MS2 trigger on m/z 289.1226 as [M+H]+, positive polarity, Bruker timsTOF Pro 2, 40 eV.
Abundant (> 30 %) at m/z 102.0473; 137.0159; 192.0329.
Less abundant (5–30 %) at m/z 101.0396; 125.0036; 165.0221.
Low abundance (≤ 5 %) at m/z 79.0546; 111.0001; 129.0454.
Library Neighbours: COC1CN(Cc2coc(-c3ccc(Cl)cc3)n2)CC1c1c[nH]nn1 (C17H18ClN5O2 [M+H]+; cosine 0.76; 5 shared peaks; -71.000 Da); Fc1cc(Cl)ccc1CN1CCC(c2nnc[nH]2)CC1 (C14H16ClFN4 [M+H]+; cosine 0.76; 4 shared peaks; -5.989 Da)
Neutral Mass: 288.1142
Candidate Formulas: C8H19F2N4O3P (-3.3 ppm), C15H17ClN4 (+4.0 ppm), C12H20F4OS (-6.2 ppm), C13H21FN2S2 (+8.0 ppm), C11H23F2O2PS (+10.0 ppm); 36 CHNOPSFCl formulas within 10 ppm
Formula: C15H17ClN4
Fragments: 192.0329 C9H7ClN3+
Smiles: c1cc(Cl)ccc1-n1ncc(CNC2CC3(CC3)C2)n1
